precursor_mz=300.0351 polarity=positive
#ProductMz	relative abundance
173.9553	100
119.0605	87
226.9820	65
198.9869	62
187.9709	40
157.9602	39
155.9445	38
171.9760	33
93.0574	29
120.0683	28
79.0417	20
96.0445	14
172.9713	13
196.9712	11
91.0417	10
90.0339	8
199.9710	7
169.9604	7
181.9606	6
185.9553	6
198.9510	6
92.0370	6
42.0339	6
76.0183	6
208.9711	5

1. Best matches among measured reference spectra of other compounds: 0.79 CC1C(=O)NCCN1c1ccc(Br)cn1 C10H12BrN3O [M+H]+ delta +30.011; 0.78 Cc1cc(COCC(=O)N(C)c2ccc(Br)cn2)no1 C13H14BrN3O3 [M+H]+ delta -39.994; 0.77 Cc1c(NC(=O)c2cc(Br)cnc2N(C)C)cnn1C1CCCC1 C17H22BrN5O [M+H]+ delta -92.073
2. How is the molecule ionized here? [M+H]+
3. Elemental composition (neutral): C11H14BrN3O2
4. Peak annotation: 226.9820 C8H8BrN2O+, 198.9869 C7H8BrN2+, 196.9712 C7H6BrN2+, 169.9604 C6H5BrN+, 157.9602 C5H5BrN+, 155.9445 C5H3BrN+, 120.0683 C7H8N2+, 119.0605 C7H7N2+
5. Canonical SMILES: CN(C)c1ncc(Br)cc1C(=O)N1CC(O)C1
6. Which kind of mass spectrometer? Orbitrap ID-X
7. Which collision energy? NCE 60
